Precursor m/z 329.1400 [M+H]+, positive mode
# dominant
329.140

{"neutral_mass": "328.1324", "formula": "C20H16N4O", "instrument": "Orbitrap ID-X", "collision_energy": "NCE 20"}
